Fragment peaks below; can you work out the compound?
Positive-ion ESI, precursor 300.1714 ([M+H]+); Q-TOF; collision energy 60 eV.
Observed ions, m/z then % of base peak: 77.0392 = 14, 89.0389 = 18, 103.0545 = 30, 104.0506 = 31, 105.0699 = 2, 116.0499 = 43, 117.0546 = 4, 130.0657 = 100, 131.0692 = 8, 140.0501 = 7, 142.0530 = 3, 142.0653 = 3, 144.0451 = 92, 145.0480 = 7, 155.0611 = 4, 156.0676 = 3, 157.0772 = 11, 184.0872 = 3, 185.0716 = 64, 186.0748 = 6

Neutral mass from [M+H]+: 300.1714 - 1.0073 = 299.1641 Da.
The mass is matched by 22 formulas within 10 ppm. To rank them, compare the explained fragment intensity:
C17H21N3O2 +2.5 ppm, 96%
C8H23FN7O2P +2.1 ppm, 71%
C10H18FN9O +7.7 ppm, 68%
Most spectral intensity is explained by C17H21N3O2; it sits at +2.5 ppm with RDBE 9.
Going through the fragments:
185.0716 C11H9N2O+, loss of C6H13NO
157.0772 C10H9N2+, loss of C7H13NO2
155.0611 C10H7N2+, loss of C7H15NO2
142.0653 C10H8N+, loss of C7H14N2O2
140.0501 C10H6N+, loss of C7H16N2O2
77.0392 C6H5+, loss of C11H17N3O2; phenyl
Q: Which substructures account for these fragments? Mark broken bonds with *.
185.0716 *C(=O)c1nc(-c2ccccc2)[nH]c1C
157.0772 *c1nc(-c2ccccc2)[nH]c1C
155.0611 *c1nc(-c2ccccc2)[nH]c1C
77.0392 *c1ccccc1
Name: 5-methyl-4-(5-methyl-2-phenyl-1H-imidazole-4-carbonyl)-1,4-oxazepane; Formula: C17H21N3O2; SMILES: Cc1[nH]c(-c2ccccc2)nc1C(=O)N1CCOCCC1C
